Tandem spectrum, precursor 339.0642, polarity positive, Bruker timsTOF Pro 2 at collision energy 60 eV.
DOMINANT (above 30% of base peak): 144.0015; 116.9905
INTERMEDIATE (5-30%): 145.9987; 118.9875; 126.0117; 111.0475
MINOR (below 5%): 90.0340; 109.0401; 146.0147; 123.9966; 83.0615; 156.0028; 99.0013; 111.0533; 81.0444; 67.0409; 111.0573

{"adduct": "[M+H]+", "neutral_mass": "338.0582", "precursor_ion": "C14H13ClFN4O3+", "fragments": "144.0015 C6H4ClFN+, 111.0475 C6H6FN+, 109.0401 C5H5N2O+, 90.0340 C6H4N+", "formula": "C14H12ClFN4O3", "rdbe": "10", "groups": "amide; benzene ring; aryl fluoride; aryl chloride", "smiles": "O=C(NCc1nc(C2CC2)no1)C(=O)Nc1ccc(Cl)cc1F"}
